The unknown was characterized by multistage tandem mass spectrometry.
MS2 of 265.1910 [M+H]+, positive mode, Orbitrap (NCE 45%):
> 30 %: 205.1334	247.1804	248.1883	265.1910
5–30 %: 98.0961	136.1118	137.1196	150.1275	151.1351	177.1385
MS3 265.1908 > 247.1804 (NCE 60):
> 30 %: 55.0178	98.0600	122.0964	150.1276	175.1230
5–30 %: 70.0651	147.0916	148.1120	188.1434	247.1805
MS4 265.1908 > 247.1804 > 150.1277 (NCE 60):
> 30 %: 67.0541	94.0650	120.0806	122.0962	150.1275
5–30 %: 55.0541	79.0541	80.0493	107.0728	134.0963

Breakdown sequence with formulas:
C15H25N2O2+ -(H2O)-> C15H23N2O+ -(C5H7NO)-> C10H16N+
- Elemental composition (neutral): C15H24N2O2
- Name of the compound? Oxysophoridine
- SMILES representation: O=C1CCCC2C3CCC[N+]4([O-])CCCC(CN12)C34
